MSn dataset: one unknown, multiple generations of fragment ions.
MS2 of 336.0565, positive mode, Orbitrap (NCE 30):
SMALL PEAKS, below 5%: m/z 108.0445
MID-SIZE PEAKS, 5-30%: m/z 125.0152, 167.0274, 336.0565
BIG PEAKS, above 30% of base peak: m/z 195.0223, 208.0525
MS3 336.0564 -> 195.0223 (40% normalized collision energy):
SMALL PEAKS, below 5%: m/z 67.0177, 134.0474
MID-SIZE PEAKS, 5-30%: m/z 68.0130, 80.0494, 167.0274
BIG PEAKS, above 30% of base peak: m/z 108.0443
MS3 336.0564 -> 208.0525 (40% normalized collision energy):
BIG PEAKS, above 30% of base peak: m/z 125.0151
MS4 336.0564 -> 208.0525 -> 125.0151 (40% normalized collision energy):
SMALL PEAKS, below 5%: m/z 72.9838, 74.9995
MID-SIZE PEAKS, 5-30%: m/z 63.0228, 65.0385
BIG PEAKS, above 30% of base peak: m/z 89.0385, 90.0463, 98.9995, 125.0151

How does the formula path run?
C15H15ClN3O2S+ -(C7H8ClN)-> C8H7N2O2S+
C15H15ClN3O2S+ -(C4H4N2OS)-> C11H11ClNO+ -(C4H5NO)-> C7H6Cl+
So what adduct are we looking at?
[M+H]+
Elemental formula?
C15H14ClN3O2S
What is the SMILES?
O=C(CC1CSc2nccc(=O)n21)NCc1ccccc1Cl
